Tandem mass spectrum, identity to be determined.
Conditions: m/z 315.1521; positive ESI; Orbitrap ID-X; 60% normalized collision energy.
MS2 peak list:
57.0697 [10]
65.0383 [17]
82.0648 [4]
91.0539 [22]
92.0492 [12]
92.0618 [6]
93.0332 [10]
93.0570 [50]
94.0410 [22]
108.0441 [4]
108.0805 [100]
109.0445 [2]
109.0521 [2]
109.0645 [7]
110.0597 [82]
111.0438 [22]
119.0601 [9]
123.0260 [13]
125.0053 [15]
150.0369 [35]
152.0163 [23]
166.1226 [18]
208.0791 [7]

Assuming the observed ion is [M+H]+, M is 315.1521 - 1.0073 = 314.1448 Da.
Mass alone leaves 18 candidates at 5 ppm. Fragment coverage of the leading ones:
C8H20F2N8OS -0.2 ppm, 61%
C10H18N8O4 -0.9 ppm, 88%
C18H22N2OS -1.5 ppm, 95%
C15H20F2N2O3 +2.0 ppm, 81%
Unlike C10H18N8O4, C18H22N2OS can explain m/z 152.0163, namely as C7H6NOS+.
Since C18H22N2OS explains more fragment intensity than any rival, it was chosen (-1.5 ppm, RDBE 9).
How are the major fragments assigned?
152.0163 C7H6NOS+, loss of C11H17N
150.0369 C8H8NS+, loss of C10H15NO
110.0597 C6H8NO+, loss of C12H15NS
108.0805 C7H10N+, loss of C11H13NOS
94.0410 C6H6O+, loss of C12H17N2S
93.0570 C6H7N+, loss of C12H16NOS
91.0539 C7H7+, loss of C11H16N2OS
These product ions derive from CCCCOc1ccc(NC(=S)Nc2ccc(C)cc2)cc1, molecular formula C18H22N2OS.
